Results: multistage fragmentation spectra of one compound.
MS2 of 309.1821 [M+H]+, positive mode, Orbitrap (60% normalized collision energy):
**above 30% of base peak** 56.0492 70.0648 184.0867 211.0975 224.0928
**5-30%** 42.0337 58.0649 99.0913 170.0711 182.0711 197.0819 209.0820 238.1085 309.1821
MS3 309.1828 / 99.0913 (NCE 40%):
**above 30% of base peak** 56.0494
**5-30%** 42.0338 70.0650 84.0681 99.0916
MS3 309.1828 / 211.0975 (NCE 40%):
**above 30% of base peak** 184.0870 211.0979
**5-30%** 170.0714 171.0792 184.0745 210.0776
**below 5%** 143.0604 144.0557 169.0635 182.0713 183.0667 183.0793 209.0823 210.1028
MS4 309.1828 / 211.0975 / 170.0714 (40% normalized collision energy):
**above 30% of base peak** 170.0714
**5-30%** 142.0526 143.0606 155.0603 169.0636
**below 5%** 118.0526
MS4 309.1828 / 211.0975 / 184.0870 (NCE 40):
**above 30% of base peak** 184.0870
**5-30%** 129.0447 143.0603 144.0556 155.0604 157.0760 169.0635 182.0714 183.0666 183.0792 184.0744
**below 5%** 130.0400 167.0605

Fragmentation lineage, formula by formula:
C17H21N6+, minus C12H10N4 gives C5H11N2+
C17H21N6+, minus C5H10N2 gives C12H11N4+, minus C2H3N gives C10H8N3+
C17H21N6+, minus C5H10N2 gives C12H11N4+, minus CHN gives C11H10N3+
formula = C17H20N6
smiles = CN1CCN(c2cc3c(nn2)N2CCN3c3ccccc32)CC1
